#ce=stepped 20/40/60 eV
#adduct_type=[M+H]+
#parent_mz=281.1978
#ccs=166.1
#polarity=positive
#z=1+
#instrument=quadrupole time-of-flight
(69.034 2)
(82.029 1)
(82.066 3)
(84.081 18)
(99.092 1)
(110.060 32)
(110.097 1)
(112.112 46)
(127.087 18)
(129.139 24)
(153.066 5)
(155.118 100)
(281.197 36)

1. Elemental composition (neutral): C14H24N4O2
2. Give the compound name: 1-[(4,5-dimethyl-1,3-oxazol-2-yl)methyl]-3-[(1-ethylpyrrolidin-2-yl)methyl]urea
3. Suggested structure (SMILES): CCN1CCCC1CNC(=O)NCc1nc(C)c(C)o1
